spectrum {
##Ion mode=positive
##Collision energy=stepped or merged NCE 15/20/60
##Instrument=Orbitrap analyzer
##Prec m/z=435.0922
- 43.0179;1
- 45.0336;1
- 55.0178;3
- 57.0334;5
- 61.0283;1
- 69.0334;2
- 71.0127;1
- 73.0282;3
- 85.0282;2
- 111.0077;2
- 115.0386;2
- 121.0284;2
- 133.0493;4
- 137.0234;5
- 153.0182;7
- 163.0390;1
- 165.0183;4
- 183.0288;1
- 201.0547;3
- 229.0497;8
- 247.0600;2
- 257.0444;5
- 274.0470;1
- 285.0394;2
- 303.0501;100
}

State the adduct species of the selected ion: [M+H]+. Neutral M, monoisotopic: 434.0849. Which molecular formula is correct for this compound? C20H18O11. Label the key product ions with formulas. 303.0501 C15H11O7+, 257.0444 C14H9O5+, 153.0182 C7H5O4+. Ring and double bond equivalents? 12. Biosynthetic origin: Shikimates and Phenylpropanoids / Flavonoids / Flavonols. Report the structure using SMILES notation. O=c1c(OC2OC(CO)C(O)C2O)c(-c2ccc(O)c(O)c2)oc2cc(O)cc(O)c12. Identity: Avicularin. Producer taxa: Psidium guajava, Polygonum aviculare and others.
